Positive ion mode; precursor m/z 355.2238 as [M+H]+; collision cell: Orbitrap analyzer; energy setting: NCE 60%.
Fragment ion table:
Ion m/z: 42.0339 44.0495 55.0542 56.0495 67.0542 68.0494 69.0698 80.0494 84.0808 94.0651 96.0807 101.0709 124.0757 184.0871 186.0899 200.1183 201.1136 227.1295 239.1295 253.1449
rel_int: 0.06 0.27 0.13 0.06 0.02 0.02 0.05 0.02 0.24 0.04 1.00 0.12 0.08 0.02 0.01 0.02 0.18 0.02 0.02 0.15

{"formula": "C19H26N6O", "smiles": "c1cnccc1-c1nc(CC)cc(NC2CCN(CC(=O)NC)CC2)n1"}
